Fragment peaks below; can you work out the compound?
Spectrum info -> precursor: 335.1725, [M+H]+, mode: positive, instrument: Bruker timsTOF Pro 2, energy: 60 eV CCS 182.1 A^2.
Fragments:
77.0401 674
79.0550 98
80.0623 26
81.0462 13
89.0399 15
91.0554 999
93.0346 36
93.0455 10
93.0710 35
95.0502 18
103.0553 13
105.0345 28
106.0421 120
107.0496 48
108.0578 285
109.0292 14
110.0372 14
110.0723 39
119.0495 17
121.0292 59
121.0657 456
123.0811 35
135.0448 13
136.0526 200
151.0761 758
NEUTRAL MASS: 334.1641
PRECURSOR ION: C16H23N4O4+
FRAGMENTS: 151.0761 C9H11O2+; 91.0554 C7H7+; 77.0401 C6H5+
DIAGNOSTIC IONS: 91.0554 = benzyl/tropylium, 77.0401 = phenyl
FORMULA: C16H22N4O4
RDBE: 8
GROUPS: methoxy, urea, benzene ring, pyrazole
SMILES: COCCn1ccc(NC(=O)NCc2cc(OC)cc(OC)c2)n1
